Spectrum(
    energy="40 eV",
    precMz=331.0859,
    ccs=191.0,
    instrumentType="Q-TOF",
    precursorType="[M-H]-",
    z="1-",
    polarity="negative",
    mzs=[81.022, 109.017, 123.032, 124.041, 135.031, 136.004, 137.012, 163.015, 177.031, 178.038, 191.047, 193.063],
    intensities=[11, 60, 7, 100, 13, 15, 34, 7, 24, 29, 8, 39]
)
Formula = C17H17ClN2O3
Smiles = c1[nH]c(=O)cc(OC)c1C(=O)NC1CC(c2cccc(Cl)c2)C1
